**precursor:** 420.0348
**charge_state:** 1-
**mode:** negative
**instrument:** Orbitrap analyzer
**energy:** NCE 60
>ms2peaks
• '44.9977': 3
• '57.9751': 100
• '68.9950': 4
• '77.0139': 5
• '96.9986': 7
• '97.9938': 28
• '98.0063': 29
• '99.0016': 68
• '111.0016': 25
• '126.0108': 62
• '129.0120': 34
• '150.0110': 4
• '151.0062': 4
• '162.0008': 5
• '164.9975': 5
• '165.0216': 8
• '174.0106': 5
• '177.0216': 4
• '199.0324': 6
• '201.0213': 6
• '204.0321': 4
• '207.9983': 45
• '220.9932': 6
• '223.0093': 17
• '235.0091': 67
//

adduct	[M-H]-
formula	C19H17Cl2N3O2S
precursor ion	C19H16Cl2N3O2S-
fragments	111.0016 C4H3N2S-, 99.0016 C3H3N2S-, 97.9938 C3H2N2S-, 77.0139 C4HN2-, 57.9751 CNS-
smiles	O=C(CSc1ncc(CO)n1Cc1ccc(Cl)cc1)Nc1cccc(Cl)c1
